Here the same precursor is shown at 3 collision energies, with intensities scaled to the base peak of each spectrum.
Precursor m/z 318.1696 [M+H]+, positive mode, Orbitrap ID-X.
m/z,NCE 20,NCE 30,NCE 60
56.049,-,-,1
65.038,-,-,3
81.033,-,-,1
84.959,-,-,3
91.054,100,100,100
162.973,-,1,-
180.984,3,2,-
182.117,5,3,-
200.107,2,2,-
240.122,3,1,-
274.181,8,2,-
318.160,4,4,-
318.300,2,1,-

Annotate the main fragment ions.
91.054 C7H7+
Formula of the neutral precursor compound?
C18H23NO4
Inferred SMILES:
O=C(O)C1CC(C2CCN(C(=O)OCc3ccccc3)CC2)C1
